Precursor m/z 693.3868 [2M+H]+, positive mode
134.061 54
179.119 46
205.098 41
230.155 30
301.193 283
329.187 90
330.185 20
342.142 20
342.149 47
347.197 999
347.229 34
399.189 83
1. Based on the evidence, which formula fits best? C19H26N2O4
2. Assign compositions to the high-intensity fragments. 347.197 C19H27N2O4+, 329.187 C19H25N2O3+, 301.193 C18H25N2O2+
3. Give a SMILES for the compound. CCNC(=O)c1ccc(NC(=O)CC2(C(=O)O)CCCCC2)c(C)c1
4. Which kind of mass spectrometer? Bruker timsTOF Pro 2
5. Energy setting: stepped 20/40/60 eV
6. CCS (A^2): 254.4
